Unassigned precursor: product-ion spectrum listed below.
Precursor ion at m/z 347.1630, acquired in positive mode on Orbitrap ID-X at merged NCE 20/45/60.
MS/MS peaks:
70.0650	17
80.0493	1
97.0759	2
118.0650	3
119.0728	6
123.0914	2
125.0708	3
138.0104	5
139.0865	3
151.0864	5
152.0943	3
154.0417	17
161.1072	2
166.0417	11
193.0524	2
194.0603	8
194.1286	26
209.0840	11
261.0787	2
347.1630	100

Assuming [M+H]+, subtracting the adduct gives 347.1630 - 1.0073 = 346.1557 Da for the neutral.
Elemental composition C18H23ClN4O (-0.9 ppm, RDBE 9), picked from 33 formulas within 5 ppm.
Given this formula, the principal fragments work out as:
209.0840 C11H14ClN2+, loss of C7H10N2O
194.1286 C10H16N3O+, loss of C8H8ClN
166.0417 C9H9ClN+, loss of C9H15N3O
154.0417 C8H9ClN+, loss of C10H15N3O
151.0864 C8H11N2O+, loss of C10H13ClN2
138.0104 C7H5ClN+, loss of C11H19N3O
119.0728 C8H9N+, loss of C10H15ClN3O
118.0650 C8H8N+, loss of C10H16ClN3O
70.0650 C4H8N+, loss of C14H16ClN3O
These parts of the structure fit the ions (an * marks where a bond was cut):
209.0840 *CN1CCN(c2ccccc2Cl)CC1
151.0864 *Cc1cc(=O)nc(C(C)C)[nH]1
The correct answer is 6-{[4-(2-chlorophenyl)piperazin-1-yl]methyl}-2-(propan-2-yl)-3,4-dihydropyrimidin-4-one, C18H23ClN4O, SMILES CC(C)c1nc(=O)cc(CN2CCN(c3ccccc3Cl)CC2)[nH]1.
